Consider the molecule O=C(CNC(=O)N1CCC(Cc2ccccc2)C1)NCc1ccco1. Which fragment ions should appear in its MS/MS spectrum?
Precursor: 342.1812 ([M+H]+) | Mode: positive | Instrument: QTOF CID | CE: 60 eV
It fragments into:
s (> 30 %): 81.0337 [C5H5O+]; 91.0551 [C7H7+]; 117.0709 [C9H9+]; 162.1290 [C11H16N+] | m (5–30 %): 105.0713 [C8H9+]; 130.0779 [C10H10+]; 131.0856 [C10H11+]; 145.1020 [C11H13+]
Ion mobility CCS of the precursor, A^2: 184.1
